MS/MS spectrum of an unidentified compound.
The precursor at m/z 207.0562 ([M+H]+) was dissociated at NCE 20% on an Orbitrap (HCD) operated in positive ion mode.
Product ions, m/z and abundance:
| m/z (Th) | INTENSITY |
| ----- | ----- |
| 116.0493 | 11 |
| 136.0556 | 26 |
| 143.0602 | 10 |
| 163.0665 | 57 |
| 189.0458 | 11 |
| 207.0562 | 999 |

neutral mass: 206.0492
precursor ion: C10H8FN2O2+
fragments: 163.0665 C9H8FN2+
neutral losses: CO2 (carbon dioxide) to 163.0665
formula: C10H7FN2O2
rdbe: 8
groups: carboxylic acid, benzene ring, pyrazole, aryl fluoride
smiles: O=C(O)c1ccc(-n2cccn2)c(F)c1
